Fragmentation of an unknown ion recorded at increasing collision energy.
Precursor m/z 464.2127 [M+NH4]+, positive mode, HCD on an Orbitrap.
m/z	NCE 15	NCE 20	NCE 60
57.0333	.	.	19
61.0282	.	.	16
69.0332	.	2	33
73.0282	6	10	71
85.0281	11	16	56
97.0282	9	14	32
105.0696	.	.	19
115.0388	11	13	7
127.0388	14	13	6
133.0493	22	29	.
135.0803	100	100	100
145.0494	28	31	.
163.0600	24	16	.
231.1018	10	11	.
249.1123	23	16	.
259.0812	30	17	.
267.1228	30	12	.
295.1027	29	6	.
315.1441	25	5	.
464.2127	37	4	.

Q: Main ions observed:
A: 315.1441 C15H23O7+, 295.1027 C11H19O9+, 267.1228 C14H19O5+, 259.0812 C11H15O7+, 249.1123 C14H17O4+, 231.1018 C14H15O3+, 163.0600 C6H11O5+, 145.0494 C6H9O4+
Q: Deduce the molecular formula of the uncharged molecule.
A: C20H30O11
Q: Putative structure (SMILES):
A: COc1ccc(CCOC2OC(COC3OCC(O)C(O)C3O)C(O)C(O)C2O)cc1
Q: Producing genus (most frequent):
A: Rhodiola
